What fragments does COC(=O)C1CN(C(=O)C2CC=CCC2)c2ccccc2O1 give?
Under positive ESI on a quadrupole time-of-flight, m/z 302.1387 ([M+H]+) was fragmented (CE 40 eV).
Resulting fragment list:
#m/z|norm. int.|Ion
81.0699|100|C6H9+
79.0543|29|C6H7+
134.0605|18|C8H8NO+
77.0385|4|C6H5+
106.0653|3|C7H8N+
CCS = 163.4
